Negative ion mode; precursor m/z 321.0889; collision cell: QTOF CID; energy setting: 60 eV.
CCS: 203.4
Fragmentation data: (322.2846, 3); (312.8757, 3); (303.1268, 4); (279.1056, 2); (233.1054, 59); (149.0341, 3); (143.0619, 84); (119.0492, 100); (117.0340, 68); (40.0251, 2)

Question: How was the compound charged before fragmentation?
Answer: [M-H]-
Question: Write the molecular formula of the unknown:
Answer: C18H14N2O4
Question: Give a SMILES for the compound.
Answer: O=C(O)c1cccc(C(=O)NCc2coc(-c3ccccc3)n2)c1
